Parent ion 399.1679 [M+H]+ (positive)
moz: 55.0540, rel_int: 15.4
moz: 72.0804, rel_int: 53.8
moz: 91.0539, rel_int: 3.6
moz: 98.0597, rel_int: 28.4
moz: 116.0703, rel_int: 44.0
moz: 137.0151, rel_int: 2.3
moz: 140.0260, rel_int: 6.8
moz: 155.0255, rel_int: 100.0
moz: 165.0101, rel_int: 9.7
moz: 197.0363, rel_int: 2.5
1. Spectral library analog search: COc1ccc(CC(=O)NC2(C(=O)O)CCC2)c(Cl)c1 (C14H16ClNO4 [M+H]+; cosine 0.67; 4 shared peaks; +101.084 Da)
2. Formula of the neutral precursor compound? C19H27ClN2O5
3. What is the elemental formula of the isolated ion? C19H28ClN2O5+
4. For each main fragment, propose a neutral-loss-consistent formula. 165.0101 C9H6ClO+; 155.0255 C8H8ClO+; 140.0260 C7H7ClN+; 116.0703 C5H10NO2+; 98.0597 C5H8NO+; 91.0539 C7H7+; 72.0804 C4H10N+; 55.0540 C4H7+
5. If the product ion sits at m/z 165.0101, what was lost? C10H22N2O4
6. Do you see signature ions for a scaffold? 91.0539 = benzyl/tropylium; 72.0804 = valine immonium
7. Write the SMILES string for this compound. COC(=O)CC(NC(=O)C(NC(=O)OC(C)C)C(C)C)c1ccc(Cl)cc1
8. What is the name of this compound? (S,S)-Valifenalate
9. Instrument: Orbitrap ID-X
10. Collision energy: NCE 60
